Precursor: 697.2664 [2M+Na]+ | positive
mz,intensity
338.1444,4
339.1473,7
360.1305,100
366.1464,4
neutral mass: 337.1402
formula: C17H18F3N3O
instrument: Bruker timsTOF Pro 2
collision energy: stepped 20/40/60 eV
